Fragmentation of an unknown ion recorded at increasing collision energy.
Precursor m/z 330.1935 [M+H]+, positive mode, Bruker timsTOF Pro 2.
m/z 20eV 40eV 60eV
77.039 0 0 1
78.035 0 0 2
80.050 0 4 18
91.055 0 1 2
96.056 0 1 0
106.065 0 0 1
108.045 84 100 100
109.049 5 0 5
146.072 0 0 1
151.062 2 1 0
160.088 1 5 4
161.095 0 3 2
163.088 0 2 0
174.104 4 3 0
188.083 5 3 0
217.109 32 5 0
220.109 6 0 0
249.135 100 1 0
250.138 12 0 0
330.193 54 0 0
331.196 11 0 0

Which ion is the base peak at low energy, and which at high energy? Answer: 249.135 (C12H17N4O2+) and 108.045 (C6H6NO+), respectively.
Neutral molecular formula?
C17H23N5O2
Give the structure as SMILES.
COCc1n[nH]c(C2CN(C(=O)c3cccn3C)CC2C2CC2)n1
